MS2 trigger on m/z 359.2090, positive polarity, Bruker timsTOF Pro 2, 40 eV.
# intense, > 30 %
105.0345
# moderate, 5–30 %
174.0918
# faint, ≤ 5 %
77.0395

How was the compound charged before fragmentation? [M+H]+. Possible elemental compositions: C16H33ClF2N2S (-1.1 ppm), C10H31N8O2PS (-3.1 ppm), C10H28FN8O3P (+3.1 ppm), C19H26N4O3 (+3.4 ppm), C18H31ClF4 (-9.3 ppm); 43 CHNOPSFCl formulas within 10 ppm. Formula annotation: C19H26N4O3. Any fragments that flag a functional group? 105.0345 = benzoyl; 77.0395 = phenyl. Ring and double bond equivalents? 9. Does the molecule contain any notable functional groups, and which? amide, urea, benzene ring, pyrrolidine. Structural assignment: CCNC(=O)N1CCC(NC(=O)C2CCCN2C(=O)c2ccccc2)C1. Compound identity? 3-(1-benzoylpyrrolidine-2-amido)-N-ethylpyrrolidine-1-carboxamide.
